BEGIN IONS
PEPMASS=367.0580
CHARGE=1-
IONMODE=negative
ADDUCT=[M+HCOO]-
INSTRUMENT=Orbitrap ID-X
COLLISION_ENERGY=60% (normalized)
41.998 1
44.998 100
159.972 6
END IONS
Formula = C12H13F3N2O3S
